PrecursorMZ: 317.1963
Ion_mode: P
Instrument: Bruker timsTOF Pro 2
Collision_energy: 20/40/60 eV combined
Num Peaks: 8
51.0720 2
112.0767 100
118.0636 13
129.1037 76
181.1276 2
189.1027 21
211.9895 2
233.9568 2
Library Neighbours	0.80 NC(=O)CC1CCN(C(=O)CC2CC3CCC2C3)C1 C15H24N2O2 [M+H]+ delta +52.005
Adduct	[M+H-H2O]+
Neutral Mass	334.2005
Formula	C17H26N4O3
Fragments	118.0636 C8H8N+, 112.0767 C6H10NO+
Rdbe	7
Smiles	CC(C)n1cc(CNC(=O)C23CCCCC2NCC3)c(=O)[nH]c1=O
